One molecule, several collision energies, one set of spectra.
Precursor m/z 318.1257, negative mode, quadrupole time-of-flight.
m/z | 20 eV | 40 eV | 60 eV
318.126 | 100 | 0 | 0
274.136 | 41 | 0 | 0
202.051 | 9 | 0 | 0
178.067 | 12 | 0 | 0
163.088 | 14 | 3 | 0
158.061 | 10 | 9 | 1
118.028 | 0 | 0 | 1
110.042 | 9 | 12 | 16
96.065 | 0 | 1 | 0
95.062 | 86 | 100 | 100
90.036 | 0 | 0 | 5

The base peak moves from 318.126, C16H17FN3O3-, at the lowest energy to 95.062, C5H7N2-, at the highest.
Question: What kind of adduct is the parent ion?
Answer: [M-H]-
Question: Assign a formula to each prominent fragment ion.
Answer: 274.136 C15H17FN3O-; 178.067 C10H9FNO-; 163.088 C9H11N2O-; 110.042 C6H5FN-; 95.062 C5H7N2-
Question: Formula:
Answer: C16H18FN3O3
Question: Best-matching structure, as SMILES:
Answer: OC(=O)c1ccc(F)c(NC(=O)CC(C)n2nc(C)cc2C)c1
